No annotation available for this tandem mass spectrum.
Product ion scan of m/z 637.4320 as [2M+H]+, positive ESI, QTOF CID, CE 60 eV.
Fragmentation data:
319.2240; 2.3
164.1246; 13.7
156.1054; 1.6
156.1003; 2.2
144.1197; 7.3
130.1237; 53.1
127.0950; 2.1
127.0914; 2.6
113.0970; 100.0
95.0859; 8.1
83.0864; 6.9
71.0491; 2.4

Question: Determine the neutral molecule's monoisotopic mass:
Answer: 318.2119
Question: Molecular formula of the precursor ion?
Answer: C32H57F4N4O4+
Question: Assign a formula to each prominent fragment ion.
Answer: 164.1246 C8H16F2N+, 144.1197 C8H15FN+, 130.1237 C7H16NO+, 113.0970 C7H13O+, 95.0859 C7H11+
Question: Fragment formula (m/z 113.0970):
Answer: C7H13O+
Question: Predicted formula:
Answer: C16H28F2N2O2
Question: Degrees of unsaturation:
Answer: 3
Question: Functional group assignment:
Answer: urea
Question: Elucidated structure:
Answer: N(C(=O)NCC1CCOCC1C)C(C)C1CCC(F)(F)CC1
